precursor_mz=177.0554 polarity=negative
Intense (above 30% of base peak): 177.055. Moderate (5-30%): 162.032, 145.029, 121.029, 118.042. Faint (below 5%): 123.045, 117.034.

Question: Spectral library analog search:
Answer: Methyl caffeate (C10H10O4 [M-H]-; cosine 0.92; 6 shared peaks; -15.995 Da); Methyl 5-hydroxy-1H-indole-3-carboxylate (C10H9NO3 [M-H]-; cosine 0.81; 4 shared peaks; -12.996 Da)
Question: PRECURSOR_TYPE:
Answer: [M-H]-
Question: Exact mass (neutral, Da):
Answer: 178.0630
Question: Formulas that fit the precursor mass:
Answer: C8H12F2S (-0.6 ppm), C10H10O3 (-1.8 ppm), C5H11ClN4O (+3.0 ppm)
Question: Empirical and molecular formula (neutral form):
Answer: C10H10O3
Question: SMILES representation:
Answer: c1(C=CC(=O)OC)ccc(O)cc1
Question: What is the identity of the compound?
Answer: Methyl 4-hydroxycinnamate
Question: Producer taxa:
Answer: Plumeria obtusa, Phellodendron chinense and 15 more
Question: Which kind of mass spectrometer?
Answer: Orbitrap ID-X
Question: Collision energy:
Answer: NCE 20
